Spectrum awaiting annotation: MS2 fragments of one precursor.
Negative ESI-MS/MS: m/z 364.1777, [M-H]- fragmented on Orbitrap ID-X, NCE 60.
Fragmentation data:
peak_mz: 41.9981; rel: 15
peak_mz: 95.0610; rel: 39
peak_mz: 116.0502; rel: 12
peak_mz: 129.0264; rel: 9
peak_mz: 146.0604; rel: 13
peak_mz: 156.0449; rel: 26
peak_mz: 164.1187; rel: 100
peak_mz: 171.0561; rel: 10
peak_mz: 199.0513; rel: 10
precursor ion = C20H22N5O2-
formula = C20H23N5O2
rdbe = 12
groups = amide; benzene ring; indole; piperidine; pyrazole
smiles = Cc1cc(C2CCCN(C(=O)Cn3cc(C(N)=O)c4ccccc43)C2)n[nH]1
